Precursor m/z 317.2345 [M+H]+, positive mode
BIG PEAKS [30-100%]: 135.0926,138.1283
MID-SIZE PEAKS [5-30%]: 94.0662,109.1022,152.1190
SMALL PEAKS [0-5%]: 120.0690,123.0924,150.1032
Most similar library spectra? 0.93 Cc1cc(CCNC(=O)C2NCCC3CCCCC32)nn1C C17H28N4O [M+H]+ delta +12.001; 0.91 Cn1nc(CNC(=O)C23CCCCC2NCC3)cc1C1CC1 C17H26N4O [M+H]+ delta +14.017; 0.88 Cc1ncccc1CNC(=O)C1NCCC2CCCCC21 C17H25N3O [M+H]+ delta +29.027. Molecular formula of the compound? C18H28N4O. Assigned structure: Cn1nc(C2CC2)cc1CNC(=O)C1NCCC2CCCCC21. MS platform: Bruker timsTOF Pro 2. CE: 40 eV. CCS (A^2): 183.2.
